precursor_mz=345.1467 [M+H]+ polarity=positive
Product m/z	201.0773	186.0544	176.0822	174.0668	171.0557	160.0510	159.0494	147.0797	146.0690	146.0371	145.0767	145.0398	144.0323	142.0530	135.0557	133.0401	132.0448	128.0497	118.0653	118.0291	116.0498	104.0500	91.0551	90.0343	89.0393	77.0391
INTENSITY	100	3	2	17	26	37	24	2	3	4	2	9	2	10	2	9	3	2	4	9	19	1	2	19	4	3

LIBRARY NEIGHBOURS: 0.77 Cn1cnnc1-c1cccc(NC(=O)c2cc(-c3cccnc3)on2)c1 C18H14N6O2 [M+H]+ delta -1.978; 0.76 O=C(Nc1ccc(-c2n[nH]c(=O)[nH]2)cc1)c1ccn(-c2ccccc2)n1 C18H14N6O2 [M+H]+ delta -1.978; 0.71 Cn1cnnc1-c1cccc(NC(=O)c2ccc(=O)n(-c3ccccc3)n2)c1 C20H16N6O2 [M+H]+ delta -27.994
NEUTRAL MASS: 344.1386
CANDIDATE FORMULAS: C17H21N4O2P (-2.3 ppm), C19H16N6O (+2.5 ppm), C13H18F2N6O3 (-4.1 ppm), C11H20N8O3S (+4.4 ppm), C10H22ClFN6O4 (+5.6 ppm); 67 CHNOPSFCl formulas within 10 ppm
FORMULA: C19H16N6O
FRAGMENTS: 201.0773 C10H9N4O+, 171.0557 C10H7N2O+, 142.0530 C9H6N2+, 118.0291 C7H4NO+, 90.0343 C6H4N+
SMILES: Cn1cnnc1-c1ccc(NC(=O)c2ccn(-c3ccccc3)n2)cc1
INSTRUMENT: Bruker timsTOF Pro 2
COLLISION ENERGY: 60 eV
CCS: 195.0
